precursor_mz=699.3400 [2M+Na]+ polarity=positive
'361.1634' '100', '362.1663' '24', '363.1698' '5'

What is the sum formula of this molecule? C19H22N4O2
Interpreted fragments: 361.1634 C19H22N4NaO2+
Instrument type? Bruker timsTOF Pro 2
Energy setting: 60 eV
Collision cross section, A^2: 268.4
